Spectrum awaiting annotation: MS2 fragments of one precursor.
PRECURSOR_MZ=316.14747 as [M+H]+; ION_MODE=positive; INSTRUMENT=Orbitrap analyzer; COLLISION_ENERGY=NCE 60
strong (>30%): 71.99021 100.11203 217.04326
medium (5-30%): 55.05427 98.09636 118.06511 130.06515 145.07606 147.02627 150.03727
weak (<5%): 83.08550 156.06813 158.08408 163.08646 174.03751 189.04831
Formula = C17H21N3OS
Smiles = Cc1ccc(-c2nsc(C(=O)N3CCCC(C)C3)c2N)cc1
